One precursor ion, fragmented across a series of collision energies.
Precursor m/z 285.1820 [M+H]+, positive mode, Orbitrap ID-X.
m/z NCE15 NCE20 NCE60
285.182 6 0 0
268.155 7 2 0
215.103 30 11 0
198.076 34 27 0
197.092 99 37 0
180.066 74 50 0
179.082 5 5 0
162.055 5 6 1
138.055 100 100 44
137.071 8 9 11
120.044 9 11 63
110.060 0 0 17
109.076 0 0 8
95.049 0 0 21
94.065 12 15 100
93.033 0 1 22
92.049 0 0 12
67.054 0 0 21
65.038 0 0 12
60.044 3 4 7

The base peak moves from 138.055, C7H8NO2+, at the lowest energy to 94.065, C6H8N+, at the highest.
Main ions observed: 215.103 C9H15N2O4+; 198.076 C9H12NO4+; 197.092 C9H13N2O3+; 180.066 C9H10NO3+; 138.055 C7H8NO2+; 137.071 C7H9N2O+; 120.044 C7H6NO+; 110.060 C6H8NO+
Which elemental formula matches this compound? C14H24N2O4
Structure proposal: CCC(CC)OC1C=C(C(=O)O)CC(N)C1NC(C)=O
Compound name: Oseltamivir acid
